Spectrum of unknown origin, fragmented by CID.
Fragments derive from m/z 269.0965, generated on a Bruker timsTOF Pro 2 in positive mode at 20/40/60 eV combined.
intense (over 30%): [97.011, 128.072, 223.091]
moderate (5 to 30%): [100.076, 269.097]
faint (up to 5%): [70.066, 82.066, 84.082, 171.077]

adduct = [M+H]+
neutral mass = 268.0882
precursor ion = C12H17N2O3S+
fragments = 223.091 C11H15N2OS+; 128.072 C6H10NO2+; 100.076 C5H10NO+; 97.011 C5H5S+; 82.066 C5H8N+
neutral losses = CH2O2 (formic acid (or H2O + CO)) to 223.091
diagnostic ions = 70.066 = pyrrolinium (proline/pyrrolidine immonium)
formula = C12H16N2O3S
rdbe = 6
groups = carboxylic acid; amide; tertiary amine; pyrrolidine; thiophene
smiles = O=C(CN1CCCC1C(=O)O)NCc1cccs1
